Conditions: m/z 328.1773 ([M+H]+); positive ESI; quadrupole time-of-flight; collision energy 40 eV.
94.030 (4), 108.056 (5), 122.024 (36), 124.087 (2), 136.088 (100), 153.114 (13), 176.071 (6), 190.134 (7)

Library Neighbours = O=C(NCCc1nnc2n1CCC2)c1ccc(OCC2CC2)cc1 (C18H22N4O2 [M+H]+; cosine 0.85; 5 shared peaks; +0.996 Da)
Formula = C17H21N5O2
Precursor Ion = C17H22N5O2+
Fragments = 176.071 C10H10NO2+, 153.114 C7H13N4+, 136.088 C7H10N3+, 122.024 C6H4NO2+, 108.056 C5H6N3+, 94.030 C5H4NO+
Smiles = O=C(NCCc1nnc2n1CCC2)c1ccc(OCC2CC2)nc1
Name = 6-(cyclopropylmethoxy)-N-(2-{5H,6H,7H-pyrrolo[2,1-c][1,2,4]triazol-3-yl}ethyl)pyridine-3-carboxamide
